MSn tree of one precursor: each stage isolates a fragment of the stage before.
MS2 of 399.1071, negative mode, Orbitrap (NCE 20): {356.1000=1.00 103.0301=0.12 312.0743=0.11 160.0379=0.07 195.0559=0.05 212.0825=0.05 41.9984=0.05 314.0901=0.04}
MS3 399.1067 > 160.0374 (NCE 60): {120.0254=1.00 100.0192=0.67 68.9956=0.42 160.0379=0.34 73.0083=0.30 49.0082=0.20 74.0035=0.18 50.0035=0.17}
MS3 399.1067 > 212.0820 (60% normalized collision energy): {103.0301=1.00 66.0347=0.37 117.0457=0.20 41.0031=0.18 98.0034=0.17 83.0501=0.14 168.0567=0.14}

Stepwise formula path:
C20H14F3N4O2- -(C13H9N3O2)-> C7H5F3N-
C20H14F3N4O2- -(C8H4F3NO)-> C12H10N3O-
Q: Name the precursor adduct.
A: [M-H]-
Q: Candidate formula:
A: C20H15F3N4O2
Q: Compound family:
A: Benzenoids > Benzene and substituted derivatives > Trifluoromethylbenzenes
Q: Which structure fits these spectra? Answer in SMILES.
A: CC(=O)C1=C(C)N(c2cccc(C(F)(F)F)c2)C(=O)NC1c1ccc(C#N)nc1
